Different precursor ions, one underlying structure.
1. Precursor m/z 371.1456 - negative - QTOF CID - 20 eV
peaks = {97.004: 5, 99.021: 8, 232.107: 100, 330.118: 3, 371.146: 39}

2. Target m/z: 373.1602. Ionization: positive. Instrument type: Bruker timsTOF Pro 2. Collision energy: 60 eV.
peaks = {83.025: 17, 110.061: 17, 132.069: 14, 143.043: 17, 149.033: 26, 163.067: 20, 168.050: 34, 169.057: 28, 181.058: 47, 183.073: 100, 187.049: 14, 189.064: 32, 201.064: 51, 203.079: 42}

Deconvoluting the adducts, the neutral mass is 372.1529 from 371.1456 as [M-H]-; 372.1529 from 373.1602 as [M+H]+.
1. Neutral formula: C15H19F3N6O2
2. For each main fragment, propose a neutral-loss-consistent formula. from the [M-H]- precursor, 330.118 C13H15F3N5O2-, 232.107 C10H13F3N3-
3. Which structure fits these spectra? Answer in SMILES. Cc1noc(CNC(=O)N(C)CC2CCc3nc(C(F)(F)F)cn3C2)n1
